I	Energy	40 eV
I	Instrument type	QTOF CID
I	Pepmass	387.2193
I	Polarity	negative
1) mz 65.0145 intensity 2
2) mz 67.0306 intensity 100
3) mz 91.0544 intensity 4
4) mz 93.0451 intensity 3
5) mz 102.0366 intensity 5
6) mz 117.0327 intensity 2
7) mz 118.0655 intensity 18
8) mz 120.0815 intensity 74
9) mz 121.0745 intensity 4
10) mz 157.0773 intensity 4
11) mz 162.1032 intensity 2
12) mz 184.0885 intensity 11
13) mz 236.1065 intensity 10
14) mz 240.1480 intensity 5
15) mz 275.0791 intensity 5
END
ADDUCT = [M-H]-
FORMULA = C24H28N4O
FRAGMENTS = 120.0815 C8H10N-, 118.0655 C8H8N-, 67.0306 C3H3N2-
SMILES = Cc1cc(C)cc(NC(=O)C(c2ccccc2)N2CCC(n3cccn3)CC2)c1
